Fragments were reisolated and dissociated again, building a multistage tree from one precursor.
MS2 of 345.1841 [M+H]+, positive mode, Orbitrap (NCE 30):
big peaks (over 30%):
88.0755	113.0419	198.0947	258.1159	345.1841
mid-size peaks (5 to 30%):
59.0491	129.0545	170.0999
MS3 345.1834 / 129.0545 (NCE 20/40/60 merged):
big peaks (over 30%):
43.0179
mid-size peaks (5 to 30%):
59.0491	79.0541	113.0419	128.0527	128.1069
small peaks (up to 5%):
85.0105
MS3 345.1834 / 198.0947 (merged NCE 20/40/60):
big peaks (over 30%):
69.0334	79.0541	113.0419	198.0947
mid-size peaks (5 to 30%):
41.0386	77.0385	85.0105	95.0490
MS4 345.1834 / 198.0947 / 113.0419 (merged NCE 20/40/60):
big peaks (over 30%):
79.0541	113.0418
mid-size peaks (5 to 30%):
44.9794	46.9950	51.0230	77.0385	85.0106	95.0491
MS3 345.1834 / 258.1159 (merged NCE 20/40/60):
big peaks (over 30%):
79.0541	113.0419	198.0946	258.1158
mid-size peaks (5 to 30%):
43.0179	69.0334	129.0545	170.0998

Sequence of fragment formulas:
C16H29N2O4S+, minus C10H20N2OS gives C6H9O3+
C16H29N2O4S+, minus C6H13NO3 gives C10H16NOS+, minus C4H7NO gives C6H9S+
C16H29N2O4S+, minus C4H9NO gives C12H20NO3S+
What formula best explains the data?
C16H28N2O4S
Connectivity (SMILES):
CC(=O)OC(C)(C)C(=O)NCC1(N2CCOCC2)CCSCC1
